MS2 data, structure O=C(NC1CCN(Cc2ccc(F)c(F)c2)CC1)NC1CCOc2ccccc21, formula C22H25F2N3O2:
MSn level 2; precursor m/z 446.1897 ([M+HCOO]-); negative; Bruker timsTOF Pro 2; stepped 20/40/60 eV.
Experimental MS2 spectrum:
x = [446.1889,400.1834,250.1167,148.0773,120.0442,93.0346];
ab = [497,531,23,999,94,562];
